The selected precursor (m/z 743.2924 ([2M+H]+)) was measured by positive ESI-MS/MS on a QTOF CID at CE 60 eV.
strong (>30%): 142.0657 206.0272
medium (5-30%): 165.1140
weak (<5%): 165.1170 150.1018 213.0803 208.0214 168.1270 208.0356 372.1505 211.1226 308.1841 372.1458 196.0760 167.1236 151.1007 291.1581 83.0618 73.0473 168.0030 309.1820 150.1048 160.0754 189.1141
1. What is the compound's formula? C18H21N5O2S
2. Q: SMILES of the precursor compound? CCc1nc2n(n1)CCCC2NS(=O)(=O)Cc1cccc2cccnc12
